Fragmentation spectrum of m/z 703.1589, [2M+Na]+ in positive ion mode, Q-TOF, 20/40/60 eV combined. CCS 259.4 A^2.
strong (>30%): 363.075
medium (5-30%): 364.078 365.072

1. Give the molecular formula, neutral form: C16H15F3N2OS
2. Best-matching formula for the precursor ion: C32H30F6N4NaO2S2+
